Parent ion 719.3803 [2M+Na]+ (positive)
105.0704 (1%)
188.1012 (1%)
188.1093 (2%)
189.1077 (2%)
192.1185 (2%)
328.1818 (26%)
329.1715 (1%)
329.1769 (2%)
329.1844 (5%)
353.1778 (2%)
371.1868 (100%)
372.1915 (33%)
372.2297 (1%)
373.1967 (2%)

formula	C18H25FN4O2
smiles	N1(C(N)=O)CCCC1C(=O)NC1CCCN(c2cc(C)ccc2F)C1
instrument	Bruker timsTOF Pro 2
collision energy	60 eV
ccs	268.0
